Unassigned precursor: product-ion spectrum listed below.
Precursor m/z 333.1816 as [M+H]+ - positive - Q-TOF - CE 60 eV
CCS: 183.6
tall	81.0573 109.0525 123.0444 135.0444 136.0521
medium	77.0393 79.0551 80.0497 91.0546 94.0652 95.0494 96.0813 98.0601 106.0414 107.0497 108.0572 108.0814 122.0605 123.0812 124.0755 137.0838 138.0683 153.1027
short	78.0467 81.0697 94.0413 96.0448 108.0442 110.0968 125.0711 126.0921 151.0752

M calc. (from [M+H]+): 333.1816 - 1.0073 = 332.1743 Da
Searched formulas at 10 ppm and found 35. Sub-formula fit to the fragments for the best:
C11H24N8O2S +0.1 ppm, 100%
C18H24N2O4 +2.2 ppm, 100%
C12H25N6O3P +5.3 ppm, 100%
C11H21FN8O3 +6.8 ppm, 100%
Tie-break: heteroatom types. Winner C18H24N2O4 (+2.2 ppm, RDBE 8); runner-up C11H24N8O2S needs more element kinds.
Interpretation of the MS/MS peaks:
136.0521 C8H8O2+, loss of C10H17N2O2
135.0444 C8H7O2+, loss of C10H18N2O2
123.0444 C7H7O2+, loss of C11H18N2O2
109.0525 C6H7NO+, loss of C12H18NO3
95.0494 C6H7O+, loss of C12H18N2O3
91.0546 C7H7+, loss of C11H18N2O4
81.0573 C5H7N+, loss of C13H18NO4
Cleaved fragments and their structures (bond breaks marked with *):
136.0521 *Oc1ccc(C)cc1OC
135.0444 *Oc1ccc(C)cc1OC
109.0525 *CC1C(=O)N(C)CC1*
91.0546 *c1ccc(C)cc1*
Everything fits c1(C)ccc(OCC(=O)N2CCCC3C(=O)N(C)CC32)c(OC)c1, a C18H24N2O4 molecule.
